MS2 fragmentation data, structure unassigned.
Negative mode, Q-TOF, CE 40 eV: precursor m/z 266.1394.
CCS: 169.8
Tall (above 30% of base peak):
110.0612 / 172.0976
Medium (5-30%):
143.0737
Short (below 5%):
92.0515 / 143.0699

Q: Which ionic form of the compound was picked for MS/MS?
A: [M-H]-
Q: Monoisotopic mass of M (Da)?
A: 267.1471
Q: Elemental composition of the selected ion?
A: C14H20NO4-
Q: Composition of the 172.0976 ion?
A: C8H14NO3-
Q: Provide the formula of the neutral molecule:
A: C14H21NO4
Q: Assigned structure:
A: O=C(C=C1CCC1)NCC(C(=O)O)C1CCOCC1
